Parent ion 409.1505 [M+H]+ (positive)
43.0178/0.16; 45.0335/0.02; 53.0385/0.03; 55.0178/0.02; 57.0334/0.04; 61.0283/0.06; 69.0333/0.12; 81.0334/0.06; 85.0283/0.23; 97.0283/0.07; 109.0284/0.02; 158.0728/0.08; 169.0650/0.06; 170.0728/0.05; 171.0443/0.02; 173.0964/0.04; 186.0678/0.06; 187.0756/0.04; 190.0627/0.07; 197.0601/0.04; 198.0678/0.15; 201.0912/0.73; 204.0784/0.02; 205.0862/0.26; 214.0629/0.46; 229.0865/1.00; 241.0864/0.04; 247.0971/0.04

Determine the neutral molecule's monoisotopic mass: 408.1420. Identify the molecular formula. C20H24O9. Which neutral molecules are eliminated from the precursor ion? C6H12O6 (a hexose) to 229.0865. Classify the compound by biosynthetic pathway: Polyketides; Naphthalenes; Naphthalenes and derivatives. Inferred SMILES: COc1cc(OC2OC(CO)C(O)C(O)C2O)c2c(O)c(C(C)=O)c(C)cc2c1. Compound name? Torachrysone 8-O-Glucoside. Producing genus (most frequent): Rheum. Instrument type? Orbitrap ID-X. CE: NCE 60%.
